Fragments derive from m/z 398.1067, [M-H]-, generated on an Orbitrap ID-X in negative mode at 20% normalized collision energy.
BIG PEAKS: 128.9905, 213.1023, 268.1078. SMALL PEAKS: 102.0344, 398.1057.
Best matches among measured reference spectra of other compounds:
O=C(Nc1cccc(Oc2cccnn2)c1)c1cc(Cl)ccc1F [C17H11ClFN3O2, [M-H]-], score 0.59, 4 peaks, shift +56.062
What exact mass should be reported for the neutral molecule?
399.1150
Candidate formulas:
C19H15F2N5O3 (-0.8 ppm), C21H19ClFN3O2 (-2.5 ppm), C12H21ClF2N7O2P (-2.8 ppm), C22H17N5OS (-3.5 ppm); 77 CHNOPSFCl formulas within 5 ppm
Provide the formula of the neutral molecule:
C21H19ClFN3O2
Which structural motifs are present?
amide; benzene ring; aryl fluoride; aryl chloride
Annotated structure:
O=C(NCc1nn(C2CCCC2)c(=O)c2ccccc12)c1c(F)cccc1Cl
